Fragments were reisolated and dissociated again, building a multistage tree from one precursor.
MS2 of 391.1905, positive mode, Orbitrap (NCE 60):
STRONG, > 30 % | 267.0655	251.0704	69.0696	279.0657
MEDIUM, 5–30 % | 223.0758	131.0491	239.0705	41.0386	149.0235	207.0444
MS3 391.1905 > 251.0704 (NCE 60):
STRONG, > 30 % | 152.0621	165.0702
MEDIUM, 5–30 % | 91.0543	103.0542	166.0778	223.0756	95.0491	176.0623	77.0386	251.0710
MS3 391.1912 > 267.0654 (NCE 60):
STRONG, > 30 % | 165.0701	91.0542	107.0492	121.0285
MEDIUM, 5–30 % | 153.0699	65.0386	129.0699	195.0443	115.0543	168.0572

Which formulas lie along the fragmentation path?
C25H27O4+ -(C9H16O)-> C16H11O3+
C25H27O4+ -(C9H16)-> C16H11O4+
1. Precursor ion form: [M+H]+
2. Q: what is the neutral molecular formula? C25H26O4
3. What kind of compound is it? Isoflav-2-enes
4. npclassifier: Shikimates and Phenylpropanoids > Isoflavonoids > Isoflavones
5. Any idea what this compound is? Erysubin f
6. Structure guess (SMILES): CC(C)=CCc1cc(-c2coc3c(CC=C(C)C)c(O)ccc3c2=O)ccc1O
